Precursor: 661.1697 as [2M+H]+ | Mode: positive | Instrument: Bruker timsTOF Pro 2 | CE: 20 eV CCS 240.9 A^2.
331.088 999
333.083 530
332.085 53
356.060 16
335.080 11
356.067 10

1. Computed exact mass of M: 330.0805
2. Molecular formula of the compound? C14H19ClN2O3S
3. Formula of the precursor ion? C28H39Cl2N4O6S2+
4. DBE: 6
